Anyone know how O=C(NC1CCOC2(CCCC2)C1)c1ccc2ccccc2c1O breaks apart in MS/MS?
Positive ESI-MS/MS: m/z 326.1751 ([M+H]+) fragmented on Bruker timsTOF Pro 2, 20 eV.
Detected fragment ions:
ABUNDANT (> 30 %): 74.061 139.113 156.139 171.045 188.071 326.175. LESS ABUNDANT (5–30 %): 93.070 95.086 121.102 244.097. LOW ABUNDANCE (≤ 5 %): 79.055.
